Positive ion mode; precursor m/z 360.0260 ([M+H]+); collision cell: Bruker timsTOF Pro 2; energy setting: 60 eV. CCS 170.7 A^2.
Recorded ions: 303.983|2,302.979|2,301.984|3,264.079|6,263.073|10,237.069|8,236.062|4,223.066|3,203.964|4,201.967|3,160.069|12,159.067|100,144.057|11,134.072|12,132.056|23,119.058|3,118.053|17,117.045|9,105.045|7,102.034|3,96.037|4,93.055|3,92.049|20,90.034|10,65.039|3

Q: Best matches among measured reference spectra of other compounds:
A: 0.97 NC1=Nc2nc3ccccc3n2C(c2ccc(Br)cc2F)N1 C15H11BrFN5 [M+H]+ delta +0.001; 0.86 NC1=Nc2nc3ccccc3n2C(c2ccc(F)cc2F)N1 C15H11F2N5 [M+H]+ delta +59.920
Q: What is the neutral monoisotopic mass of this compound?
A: 359.0182
Q: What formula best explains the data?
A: C15H11BrFN5
Q: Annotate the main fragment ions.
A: 263.073 C15H8FN4+, 237.069 C14H8FN3+, 159.067 C8H7N4+, 144.057 C8H6N3+, 117.045 C7H5N2+
Q: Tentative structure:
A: NC1=Nc2nc3ccccc3n2C(c2ccc(F)c(Br)c2)N1
